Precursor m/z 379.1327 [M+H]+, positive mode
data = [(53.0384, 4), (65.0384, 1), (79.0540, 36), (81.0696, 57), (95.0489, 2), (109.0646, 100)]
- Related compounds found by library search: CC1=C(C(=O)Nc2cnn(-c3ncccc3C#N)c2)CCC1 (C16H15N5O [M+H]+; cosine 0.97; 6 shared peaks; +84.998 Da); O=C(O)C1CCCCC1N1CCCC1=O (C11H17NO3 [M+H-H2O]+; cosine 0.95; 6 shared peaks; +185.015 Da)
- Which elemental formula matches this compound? C18H22N2O5S
- Give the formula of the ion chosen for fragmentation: C18H23N2O5S+
- Assigned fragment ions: 109.0646 C7H9O+; 81.0696 C6H9+; 79.0540 C6H7+
- Going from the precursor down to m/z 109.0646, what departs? C11H14N2O4S
- Proposed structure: CC1=C(C(=O)N2CCN(S(=O)(=O)c3ccc(C(=O)O)cc3)CC2)CCC1
- MS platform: Orbitrap ID-X
- Collision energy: 60% (normalized)
